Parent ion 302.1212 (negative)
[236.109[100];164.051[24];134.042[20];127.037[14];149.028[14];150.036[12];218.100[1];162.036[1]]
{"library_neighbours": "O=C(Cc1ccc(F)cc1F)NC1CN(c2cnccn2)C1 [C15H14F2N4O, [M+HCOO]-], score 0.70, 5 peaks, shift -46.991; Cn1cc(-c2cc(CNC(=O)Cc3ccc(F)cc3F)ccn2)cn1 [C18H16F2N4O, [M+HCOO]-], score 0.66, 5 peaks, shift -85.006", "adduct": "[M+HCOO]-", "neutral_mass": "257.1227", "candidate_formulas": "C13H17F2NO2 (+1.0 ppm), C7H19N3O7 (+2.7 ppm), C8H20FN3O3S (+8.0 ppm); 13 CHNOPSFCl formulas within 10 ppm", "formula": "C13H17F2NO2", "rdbe": "5", "smiles": "CC(C)C(O)CNC(=O)Cc1ccc(F)cc1F", "instrument": "Bruker timsTOF Pro 2", "collision_energy": "stepped 20/40/60 eV", "ccs": "167.2"}
